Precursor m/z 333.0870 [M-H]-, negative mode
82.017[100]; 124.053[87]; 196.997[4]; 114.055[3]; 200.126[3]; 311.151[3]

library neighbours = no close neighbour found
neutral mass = 334.0945
formula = C14H15ClN6O2
groups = amide, benzene ring, aryl chloride
smiles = CC(NC(=O)Cn1cnnn1)C(=O)N1CCc2ccc(Cl)cc21
instrument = Bruker timsTOF Pro 2
collision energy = 60 eV
ccs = 195.0
